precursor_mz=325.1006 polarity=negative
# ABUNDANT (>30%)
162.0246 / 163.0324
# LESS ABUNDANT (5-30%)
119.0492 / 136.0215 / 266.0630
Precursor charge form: [M-H]-
Theoretical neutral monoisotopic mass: 326.1089
Assigned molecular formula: C18H18N2O2S
Product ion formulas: 266.0630 C16H12NOS-; 163.0324 C8H7N2S-; 162.0246 C8H6N2S-; 136.0215 C7H6NS-; 119.0492 C8H7O-
Give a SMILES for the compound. C(CC(=O)Nc1nc2ccc(C)cc2s1)c1ccc(OC)cc1
Which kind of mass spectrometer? Orbitrap ID-X
Energy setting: 60% (normalized)
